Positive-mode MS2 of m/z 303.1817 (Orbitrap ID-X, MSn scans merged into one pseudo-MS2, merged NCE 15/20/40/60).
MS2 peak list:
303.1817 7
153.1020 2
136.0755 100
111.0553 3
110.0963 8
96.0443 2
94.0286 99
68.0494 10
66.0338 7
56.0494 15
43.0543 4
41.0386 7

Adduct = [M+H]+
Neutral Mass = 302.1743
Precursor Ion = C16H23N4O2+
Fragments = 136.0755 C8H10NO+, 110.0963 C7H12N+, 94.0286 C5H4NO+, 68.0494 C4H6N+, 41.0386 C3H5+
Formula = C16H22N4O2
Rdbe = 8
Groups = amide
Smiles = Cc1nc(C2(NC(=O)c3cccn3C(C)C)CCCC2)no1
